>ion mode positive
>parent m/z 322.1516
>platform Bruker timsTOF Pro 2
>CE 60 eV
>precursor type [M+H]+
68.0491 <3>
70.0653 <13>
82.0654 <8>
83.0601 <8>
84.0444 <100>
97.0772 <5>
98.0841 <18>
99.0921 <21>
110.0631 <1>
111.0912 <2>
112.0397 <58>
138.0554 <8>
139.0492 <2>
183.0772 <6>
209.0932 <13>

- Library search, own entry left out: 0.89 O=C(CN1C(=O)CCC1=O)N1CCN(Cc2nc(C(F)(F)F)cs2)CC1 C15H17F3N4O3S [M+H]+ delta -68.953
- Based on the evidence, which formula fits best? C14H19N5O4
- Top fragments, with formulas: 112.0397 C5H6NO2+; 99.0921 C5H11N2+; 84.0444 C4H6NO+
- What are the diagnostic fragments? 70.0653 = pyrrolinium (proline/pyrrolidine immonium)
- Best-matching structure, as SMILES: Cc1nc(CN2CCN(C(=O)CN3C(=O)CCC3=O)CC2)no1
